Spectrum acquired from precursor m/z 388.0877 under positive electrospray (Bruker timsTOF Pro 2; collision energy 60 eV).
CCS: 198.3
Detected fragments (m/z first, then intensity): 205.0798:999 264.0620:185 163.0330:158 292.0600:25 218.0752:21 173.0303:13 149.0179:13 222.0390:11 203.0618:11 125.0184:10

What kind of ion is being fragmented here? [M+Na]+
Predicted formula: C15H19N5O2S2
Propose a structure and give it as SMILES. CNC(=O)NC(=O)CSc1nc(N)c2c3c(sc2n1)CC(C)CC3
